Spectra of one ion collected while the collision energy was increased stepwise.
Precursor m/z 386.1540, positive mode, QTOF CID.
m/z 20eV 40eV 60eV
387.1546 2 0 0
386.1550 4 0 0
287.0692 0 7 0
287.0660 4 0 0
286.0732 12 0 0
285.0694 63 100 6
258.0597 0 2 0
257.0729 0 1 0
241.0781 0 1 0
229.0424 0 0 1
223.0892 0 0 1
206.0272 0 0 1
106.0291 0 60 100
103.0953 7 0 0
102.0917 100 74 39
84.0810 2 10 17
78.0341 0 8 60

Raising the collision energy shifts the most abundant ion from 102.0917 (C5H12NO+) to 106.0291 (C6H4NO+).
Which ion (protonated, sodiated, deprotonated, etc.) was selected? [M+H]+
Annotate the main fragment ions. 285.0694 C15H13N2O2S+; 106.0291 C6H4NO+; 102.0917 C5H12NO+; 84.0810 C5H10N+; 78.0341 C5H4N+
Elemental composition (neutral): C20H23N3O3S
What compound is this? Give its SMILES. O=C(Nc1sc2c(c1C(=O)N1CCC(CO)C1)CCCC2)c1cccnc1
Putative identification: N-{3-[3-(hydroxymethyl)pyrrolidine-1-carbonyl]-4,5,6,7-tetrahydro-1-benzothiophen-2-yl}pyridine-3-carboxamide
